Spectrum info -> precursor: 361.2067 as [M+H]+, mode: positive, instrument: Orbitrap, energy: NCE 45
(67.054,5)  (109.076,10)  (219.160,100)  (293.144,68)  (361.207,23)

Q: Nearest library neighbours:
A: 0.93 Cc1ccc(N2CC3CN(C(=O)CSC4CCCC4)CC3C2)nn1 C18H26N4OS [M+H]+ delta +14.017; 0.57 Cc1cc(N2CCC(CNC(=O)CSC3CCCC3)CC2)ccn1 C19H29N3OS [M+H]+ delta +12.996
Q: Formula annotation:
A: C19H28N4OS
Q: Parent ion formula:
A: C19H29N4OS+
Q: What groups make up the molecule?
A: amide; thioether; pyrrolidine; pyrimidine
Q: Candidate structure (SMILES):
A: Cc1ncnc(N2CC3CN(C(=O)CSC4CCCC4)CC3C2)c1C
